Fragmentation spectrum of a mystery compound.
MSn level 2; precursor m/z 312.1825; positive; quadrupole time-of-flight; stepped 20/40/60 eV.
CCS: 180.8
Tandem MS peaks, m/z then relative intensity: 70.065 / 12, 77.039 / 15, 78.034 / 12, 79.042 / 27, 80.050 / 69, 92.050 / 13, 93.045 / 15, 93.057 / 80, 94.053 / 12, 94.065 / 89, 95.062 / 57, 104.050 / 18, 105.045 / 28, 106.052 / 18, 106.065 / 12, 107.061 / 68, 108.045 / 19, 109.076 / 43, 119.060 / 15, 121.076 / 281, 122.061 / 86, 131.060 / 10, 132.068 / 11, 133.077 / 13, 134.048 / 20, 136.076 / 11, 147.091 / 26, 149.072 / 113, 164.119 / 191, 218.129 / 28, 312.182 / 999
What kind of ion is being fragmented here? [M+H]+. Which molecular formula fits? C17H21N5O. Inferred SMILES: c1nn(C)cc1C1CC1C(=O)N1CCN(c2ccncc2)CC1.
